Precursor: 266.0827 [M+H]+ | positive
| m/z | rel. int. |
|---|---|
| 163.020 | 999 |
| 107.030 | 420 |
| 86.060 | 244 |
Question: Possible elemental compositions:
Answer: C13H12FNO4 (+1.5 ppm), C8H15F4NO2S (-2.0 ppm), C11H12ClN5O (+9.0 ppm); 23 CHNOPSFCl formulas within 10 ppm
Question: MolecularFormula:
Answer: C13H12FNO4
Question: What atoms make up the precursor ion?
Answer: C13H13FNO4+
Question: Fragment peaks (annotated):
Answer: 163.020 C9H4FO2+; 107.030 C7H4F+; 86.060 C4H8NO+
Question: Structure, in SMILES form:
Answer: CNC(=O)CCOC(=O)c1cc2cc(F)ccc2o1
Question: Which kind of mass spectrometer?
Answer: Bruker timsTOF Pro 2
Question: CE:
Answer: 40 eV
Question: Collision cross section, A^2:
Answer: 159.8
